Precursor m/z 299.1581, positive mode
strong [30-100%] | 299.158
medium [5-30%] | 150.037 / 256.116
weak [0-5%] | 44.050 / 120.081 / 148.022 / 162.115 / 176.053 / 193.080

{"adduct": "[M+H]+", "candidate_formulas": "C18H22N2S (+1.5 ppm), C10H18N8O3 (+2.1 ppm), C17H24ClFO (+2.9 ppm), C8H23N6O4P (-3.4 ppm), C16H24FO2P (+3.5 ppm); 13 CHNOPSFCl formulas within 5 ppm", "formula": "C18H22N2S", "rdbe": "9", "class": "Organoheterocyclic compounds > Diazinanes > Piperazines", "smiles": "Cc1ccc(Sc2ccccc2N2CCNCC2)c(C)c1", "name": "Vortioxetine", "instrument": "Orbitrap ID-X", "collision_energy": "NCE 20"}
